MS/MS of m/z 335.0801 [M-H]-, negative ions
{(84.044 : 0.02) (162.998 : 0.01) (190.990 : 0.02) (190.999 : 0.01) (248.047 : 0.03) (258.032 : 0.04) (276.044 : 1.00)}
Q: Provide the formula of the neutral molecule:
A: C16H17ClN2O4
Q: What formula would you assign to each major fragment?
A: 276.044 C14H11ClNO3-, 258.032 C14H9ClNO2-
Q: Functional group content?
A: amide; alcohol; benzene ring; piperidine; furan; aryl chloride
Q: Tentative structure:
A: NC(=O)CC1(O)CCCN(C(=O)c2cc3cc(Cl)ccc3o2)C1
Q: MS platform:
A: Bruker timsTOF Pro 2
Q: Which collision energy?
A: 20 eV
Q: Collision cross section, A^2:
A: 177.0
